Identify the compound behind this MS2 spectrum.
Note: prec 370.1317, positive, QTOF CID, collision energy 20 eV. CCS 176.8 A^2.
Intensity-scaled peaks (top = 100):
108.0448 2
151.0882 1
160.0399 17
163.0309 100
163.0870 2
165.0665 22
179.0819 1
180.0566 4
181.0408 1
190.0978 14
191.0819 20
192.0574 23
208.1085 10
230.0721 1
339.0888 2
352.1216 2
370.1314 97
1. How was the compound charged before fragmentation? [M+H]+
2. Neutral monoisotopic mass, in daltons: 369.1237
3. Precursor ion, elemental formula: C18H17FN5O3+
4. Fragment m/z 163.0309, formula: C8H4FN2O+
5. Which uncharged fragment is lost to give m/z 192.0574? C9H10N2O2
6. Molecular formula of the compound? C18H16FN5O3
7. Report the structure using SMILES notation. CNC(=O)c1ncoc1C1C2CC1N(C(=O)c1cc(F)cc3[nH]cnc13)C2
